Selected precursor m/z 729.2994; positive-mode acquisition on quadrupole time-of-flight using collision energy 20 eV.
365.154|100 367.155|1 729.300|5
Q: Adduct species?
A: [2M+H]+
Q: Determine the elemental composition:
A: C18H24N2O4S
Q: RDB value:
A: 8
